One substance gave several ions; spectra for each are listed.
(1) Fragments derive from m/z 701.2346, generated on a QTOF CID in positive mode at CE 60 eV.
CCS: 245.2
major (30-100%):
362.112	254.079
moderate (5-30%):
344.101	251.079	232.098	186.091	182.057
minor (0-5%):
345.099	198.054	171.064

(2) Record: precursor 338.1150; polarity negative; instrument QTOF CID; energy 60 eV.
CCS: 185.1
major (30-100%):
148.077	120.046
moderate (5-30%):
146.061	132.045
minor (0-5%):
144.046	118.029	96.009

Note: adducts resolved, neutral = 339.1227 from 701.2346 as [2M+Na]+, 339.1223 from 338.1150 as [M-H]-.
formula	C18H17N3O4
fragments	from the [M-H]- precursor, 148.077 C9H10NO-, 146.061 C9H8NO-, 144.046 C9H6NO-, 132.045 C8H6NO-, 120.046 C7H6NO-
smiles	O=C(CCc1nc(-c2ccoc2)no1)N1CCCc2cccc(O)c21
